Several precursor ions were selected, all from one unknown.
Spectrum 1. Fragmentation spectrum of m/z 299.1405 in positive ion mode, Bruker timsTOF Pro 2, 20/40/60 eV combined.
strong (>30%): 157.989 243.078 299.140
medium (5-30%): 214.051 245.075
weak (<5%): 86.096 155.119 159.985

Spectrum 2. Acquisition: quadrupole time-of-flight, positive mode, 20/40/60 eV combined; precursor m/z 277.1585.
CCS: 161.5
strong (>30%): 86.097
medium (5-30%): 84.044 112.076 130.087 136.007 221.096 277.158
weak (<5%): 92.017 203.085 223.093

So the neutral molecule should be 276.1513 from 299.1405 as [M+Na]+, 276.1512 from 277.1585 as [M+H]+.
1. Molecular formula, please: C12H24N2O3S
2. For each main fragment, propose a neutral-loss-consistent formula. from the [M+H]+ precursor, 221.096 C8H17N2O3S+; 136.007 C3H6NO3S+; 112.076 C6H10NO+; 86.097 C5H12N+; 84.044 C4H6NO+
3. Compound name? 1-cyclopropyl-1-ethyl-3-[2-(2-methylpropane-2-sulfonyl)ethyl]urea
4. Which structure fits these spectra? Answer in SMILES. CCN(C(=O)NCCS(=O)(=O)C(C)(C)C)C1CC1
